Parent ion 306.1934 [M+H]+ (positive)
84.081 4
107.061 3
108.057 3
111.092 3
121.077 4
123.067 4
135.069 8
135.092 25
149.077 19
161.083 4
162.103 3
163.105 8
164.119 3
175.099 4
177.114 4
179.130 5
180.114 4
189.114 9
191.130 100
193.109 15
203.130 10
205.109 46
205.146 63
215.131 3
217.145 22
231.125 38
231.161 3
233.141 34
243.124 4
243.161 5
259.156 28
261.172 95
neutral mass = 305.1852
candidate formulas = C12H24FN5O3 (-0.6 ppm), C13H28N3O3P (-2.3 ppm), C15H23N5O2 (+3.1 ppm), C14H27NO6 (+7.5 ppm), C10H21F2N9 (-8.8 ppm); 11 CHNOPSFCl formulas within 10 ppm
formula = C15H23N5O2
fragments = 261.172 C14H21N4O+; 231.125 C12H15N4O+; 205.146 C11H17N4+; 205.109 C10H13N4O+; 191.130 C10H15N4+
neutral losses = CH3NO (formamide (or NH3 + CO)) to 261.172
rdbe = 7
smiles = NC(=O)C1(O)CCCN(c2cc(N3CCCCC3)ncn2)C1
name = 3-hydroxy-1-[6-(piperidin-1-yl)pyrimidin-4-yl]piperidine-3-carboxamide
instrument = Bruker timsTOF Pro 2
collision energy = 60 eV
ccs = 173.6
